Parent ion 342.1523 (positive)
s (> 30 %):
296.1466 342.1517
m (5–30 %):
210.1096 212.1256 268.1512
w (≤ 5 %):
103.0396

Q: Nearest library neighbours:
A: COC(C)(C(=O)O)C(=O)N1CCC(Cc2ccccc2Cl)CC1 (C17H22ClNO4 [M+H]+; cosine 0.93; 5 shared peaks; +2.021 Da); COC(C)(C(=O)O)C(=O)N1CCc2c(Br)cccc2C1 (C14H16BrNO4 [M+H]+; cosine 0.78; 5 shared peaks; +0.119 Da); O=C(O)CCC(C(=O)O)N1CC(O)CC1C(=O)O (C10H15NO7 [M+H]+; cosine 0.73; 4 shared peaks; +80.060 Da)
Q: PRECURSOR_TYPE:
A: [M+H]+
Q: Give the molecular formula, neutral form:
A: C17H21F2NO4
Q: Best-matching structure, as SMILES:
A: COC(C)(C(=O)O)C(=O)N1CCC(Cc2ccc(F)c(F)c2)CC1
Q: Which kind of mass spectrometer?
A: Bruker timsTOF Pro 2
Q: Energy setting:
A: 20 eV
